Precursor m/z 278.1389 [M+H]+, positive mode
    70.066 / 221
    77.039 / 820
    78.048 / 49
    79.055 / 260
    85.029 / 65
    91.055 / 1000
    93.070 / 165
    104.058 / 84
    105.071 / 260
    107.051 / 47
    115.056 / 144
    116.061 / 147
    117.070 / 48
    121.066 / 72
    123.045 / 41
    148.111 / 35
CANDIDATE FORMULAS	C15H19NO4 (+0.8 ppm), C13H21F2NOS (+1.6 ppm), C13H24FNS2 (-6.5 ppm), C6H18F3N7S (+7.1 ppm), C13H18F3NO2 (+9.6 ppm); 15 CHNOPSFCl formulas within 10 ppm
FORMULA	C15H19NO4
DIAGNOSTIC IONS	70.066 = pyrrolinium (proline/pyrrolidine immonium)
GROUPS	carboxylic acid, amide, pyrrolidine, furan
SMILES	CCc1ccc(C2CCCN2C(=O)C2CC2C(=O)O)o1
INSTRUMENT	Bruker timsTOF Pro 2
COLLISION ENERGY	60 eV
CCS	162.5
